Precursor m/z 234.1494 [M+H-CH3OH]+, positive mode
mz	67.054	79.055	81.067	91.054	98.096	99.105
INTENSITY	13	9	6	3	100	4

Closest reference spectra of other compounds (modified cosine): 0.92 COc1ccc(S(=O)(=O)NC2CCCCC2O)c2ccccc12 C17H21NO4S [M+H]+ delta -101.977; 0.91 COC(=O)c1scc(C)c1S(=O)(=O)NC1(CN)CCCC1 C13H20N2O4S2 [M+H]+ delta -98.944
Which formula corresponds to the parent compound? C15H23NO3
Exercise: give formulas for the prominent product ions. 99.105 C6H13N+, 98.096 C6H12N+, 91.054 C7H7+, 79.055 C6H7+, 67.054 C5H7+
Which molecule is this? methyl 1-[2-(cyclopent-2-en-1-yl)acetamido]cyclohexane-1-carboxylate
Give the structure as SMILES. COC(=O)C1(NC(=O)CC2C=CCC2)CCCCC1
MS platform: Bruker timsTOF Pro 2
Energy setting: 40 eV
Collision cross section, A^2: 151.1
